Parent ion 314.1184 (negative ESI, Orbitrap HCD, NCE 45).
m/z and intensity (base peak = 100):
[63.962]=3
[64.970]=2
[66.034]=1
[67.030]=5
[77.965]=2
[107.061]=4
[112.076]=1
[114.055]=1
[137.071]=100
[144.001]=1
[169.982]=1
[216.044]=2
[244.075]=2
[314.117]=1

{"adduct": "[M-H]-", "formula": "C13H21N3O4S", "smiles": "C1(NS(=O)(=O)c2cnn(C3CCOC3)c2)CCC(O)CC1"}
